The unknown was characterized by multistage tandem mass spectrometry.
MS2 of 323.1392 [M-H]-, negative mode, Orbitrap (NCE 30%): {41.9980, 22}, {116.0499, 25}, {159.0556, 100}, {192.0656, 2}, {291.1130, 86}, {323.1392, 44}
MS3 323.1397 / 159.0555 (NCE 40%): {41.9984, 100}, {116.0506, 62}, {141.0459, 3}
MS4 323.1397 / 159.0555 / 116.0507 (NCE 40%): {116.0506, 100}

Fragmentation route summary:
C19H19N2O3-, minus C10H12O2 gives C9H7N2O-, minus CHNO gives C8H6N-
- Predicted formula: C19H20N2O3
- Elucidated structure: COc1cccc(C(CNC(=O)c2cc3ccccc3[nH]2)OC)c1
